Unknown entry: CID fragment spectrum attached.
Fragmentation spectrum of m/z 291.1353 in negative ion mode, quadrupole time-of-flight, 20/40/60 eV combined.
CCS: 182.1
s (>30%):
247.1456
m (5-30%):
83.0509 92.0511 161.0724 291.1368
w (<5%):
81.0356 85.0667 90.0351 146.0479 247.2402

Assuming [M-H]-, what neutral mass results? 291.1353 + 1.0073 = 292.1426 Da.
10 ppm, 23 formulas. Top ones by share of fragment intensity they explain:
C15H20N2O4 +0.9 ppm, 99%
C8H20N8O2S -1.4 ppm, 98%
C9H21N6O3P +4.5 ppm, 89%
C8H17FN8O3 +6.2 ppm, 99%
C13H19F3N2O2 +9.3 ppm, 89%
Tied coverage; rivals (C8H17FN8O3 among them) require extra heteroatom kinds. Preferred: C15H20N2O4, +0.9 ppm, RDBE 7.
Assign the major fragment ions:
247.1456 C14H19N2O2-, loss of carbon dioxide (CO2)
161.0724 C9H9N2O-, loss of C6H10O3
92.0511 C6H6N-, loss of C9H13NO4
83.0509 C5H7O-, loss of C10H12N2O3
81.0356 C5H5O-, loss of C10H14N2O3
The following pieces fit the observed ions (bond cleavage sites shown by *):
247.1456 *c1ccc(C(=O)NCCOC2CCCC2)nc1C
161.0724 *CCNC(=O)c1ccc(*)c(C)n1
92.0511 *c1ccc(*)c(C)n1
83.0509 *OC1CCCC1
Matched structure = 6-{[2-(cyclopentyloxy)ethyl]carbamoyl}-2-methylpyridine-3-carboxylic acid, C15H20N2O4, O=C(O)c1ccc(C(=O)NCCOC2CCCC2)nc1C
